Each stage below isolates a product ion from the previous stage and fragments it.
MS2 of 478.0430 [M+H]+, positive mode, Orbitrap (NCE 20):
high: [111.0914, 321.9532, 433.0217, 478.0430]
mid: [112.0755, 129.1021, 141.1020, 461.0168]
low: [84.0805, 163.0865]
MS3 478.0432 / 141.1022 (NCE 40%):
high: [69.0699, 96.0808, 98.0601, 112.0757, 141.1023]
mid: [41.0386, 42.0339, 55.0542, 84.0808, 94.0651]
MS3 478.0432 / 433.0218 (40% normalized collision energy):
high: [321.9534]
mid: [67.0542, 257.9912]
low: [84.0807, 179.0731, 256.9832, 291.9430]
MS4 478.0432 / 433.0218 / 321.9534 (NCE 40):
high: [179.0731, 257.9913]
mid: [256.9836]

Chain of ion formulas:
C20H21BrN3O4S+, minus C13H8BrNO3S gives C7H13N2O+
C20H21BrN3O4S+, minus CH3NO gives C19H18BrN2O3S+, minus C6H9NO gives C13H9BrNO2S+
- Formula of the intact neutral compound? C20H20BrN3O4S
- Class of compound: Organoheterocyclic compounds / Benzothiazines
- Annotation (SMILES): NC(=O)C1CCN(C(=O)CN2c3ccc(Br)cc3-c3ccccc3S2(=O)=O)CC1
- Name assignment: 1-[(9-BROMO-5,5-DIOXIDO-6H-DIBENZO[C,E][1,2]THIAZIN-6-YL)ACETYL]-4-PIPERIDINECARBOXAMIDE
